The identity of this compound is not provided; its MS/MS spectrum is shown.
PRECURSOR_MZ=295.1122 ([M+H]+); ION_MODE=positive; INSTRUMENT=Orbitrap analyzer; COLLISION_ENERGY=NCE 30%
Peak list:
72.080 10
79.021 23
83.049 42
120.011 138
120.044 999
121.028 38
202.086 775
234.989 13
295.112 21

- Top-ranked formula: C14H18N2O3S
- Structural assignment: CC1CC1C(=O)Nc1ccc(C(=O)N=S(C)(C)=O)cc1
- Proposed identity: N-[dimethyl(oxo)-lambda6-sulfanylidene]-4-(2-methylcyclopropaneamido)benzamide
